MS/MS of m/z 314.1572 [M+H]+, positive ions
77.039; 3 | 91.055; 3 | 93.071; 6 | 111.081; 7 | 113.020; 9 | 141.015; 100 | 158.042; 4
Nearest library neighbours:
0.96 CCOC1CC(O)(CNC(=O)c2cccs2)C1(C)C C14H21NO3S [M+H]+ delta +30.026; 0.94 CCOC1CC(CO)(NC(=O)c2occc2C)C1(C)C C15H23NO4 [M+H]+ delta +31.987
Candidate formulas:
C13H22F3NO4 (-0.5 ppm), C16H21F2NO3 (+3.1 ppm), C14H18F3N5 (-4.8 ppm), C10H24ClN5O4 (-5.6 ppm); 28 CHNOPSFCl formulas within 10 ppm
MolecularFormula:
C16H21F2NO3
Functional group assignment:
amide, alcohol, benzene ring, aryl fluoride
Molecular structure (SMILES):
CCOC1CC(CO)(NC(=O)c2cc(F)ccc2F)C1(C)C
MS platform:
Bruker timsTOF Pro 2
Which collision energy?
40 eV
Collision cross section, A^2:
168.6
